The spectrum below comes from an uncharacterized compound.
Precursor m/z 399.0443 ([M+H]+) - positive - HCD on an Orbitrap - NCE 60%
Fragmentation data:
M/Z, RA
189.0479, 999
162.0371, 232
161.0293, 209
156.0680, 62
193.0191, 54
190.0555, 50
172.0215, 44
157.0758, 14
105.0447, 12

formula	C17H13F3N2O2S2
groups	sulfonamide; benzene ring; pyridine; thiophene; trifluoromethyl
smiles	FC(F)(F)c1ccccc1S(=O)(=O)NCc1ccnc(-c2ccsc2)c1
